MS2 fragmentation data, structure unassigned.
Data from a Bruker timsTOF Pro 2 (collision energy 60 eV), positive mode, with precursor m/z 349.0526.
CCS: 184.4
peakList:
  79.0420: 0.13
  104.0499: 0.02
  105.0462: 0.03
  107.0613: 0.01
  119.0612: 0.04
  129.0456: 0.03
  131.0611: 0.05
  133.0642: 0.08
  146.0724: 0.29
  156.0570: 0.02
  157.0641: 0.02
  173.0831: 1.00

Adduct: [M+H]+
Formula: C15H13ClN4O2S
Smiles: c1cc(Cl)ccc1S(=O)(=O)Nc1cc(-c2ccncc2)nn1C
